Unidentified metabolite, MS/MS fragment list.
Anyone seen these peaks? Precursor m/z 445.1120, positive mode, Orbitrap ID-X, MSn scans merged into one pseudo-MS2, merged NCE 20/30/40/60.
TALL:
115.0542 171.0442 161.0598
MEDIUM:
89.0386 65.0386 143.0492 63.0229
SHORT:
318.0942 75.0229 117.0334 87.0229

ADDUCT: [M+H]+
PRECURSOR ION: C23H20ClF2N2O3+
FRAGMENTS: 171.0442 C11H7O2+, 143.0492 C10H7O+, 115.0542 C9H7+, 89.0386 C7H5+
FORMULA: C23H19ClF2N2O3
RDBE: 14
CLASS: Benzenoids > Benzene and substituted derivatives > Benzoyl derivatives
GROUPS: amide, benzene ring, piperidine, furan, aryl chloride
SMILES: O=C(Nc1ccc(Cl)cc1)C1CN(C(=O)c2cccc(-c3ccco3)c2)CC(F)(F)C1
